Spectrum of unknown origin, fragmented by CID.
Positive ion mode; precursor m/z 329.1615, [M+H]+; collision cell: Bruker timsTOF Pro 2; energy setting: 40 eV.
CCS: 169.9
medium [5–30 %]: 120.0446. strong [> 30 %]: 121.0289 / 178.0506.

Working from [M+H]+: M = 329.1615 - 1.0073 = 328.1542 Da.
A 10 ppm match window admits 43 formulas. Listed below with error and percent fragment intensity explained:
C10H20N10OS 0.0 ppm, 100%
C14H21FN4O4 -1.4 ppm, 100%
C17H20N4O3 +2.1 ppm, 100%
C15H25N2O4P -3.0 ppm, 100%
C12H21ClN8O +4.7 ppm, 100%
Tied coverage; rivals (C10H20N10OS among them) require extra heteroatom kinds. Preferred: C17H20N4O3, +2.1 ppm, RDBE 10.
Key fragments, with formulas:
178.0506 C9H8NO3+, loss of C8H13N3
121.0289 C7H5O2+, loss of C10H16N4O
120.0446 C7H6NO+, loss of C10H15N3O2
Substructure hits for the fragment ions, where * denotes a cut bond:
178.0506 *C(=O)c1ccc(OCC(N)=O)cc1
121.0289 *Oc1ccc(C(*)=O)cc1
Compound: NC(=O)COc1ccc(C(=O)N2CCCC(n3ccnc3)C2)cc1; Formula: C17H20N4O3
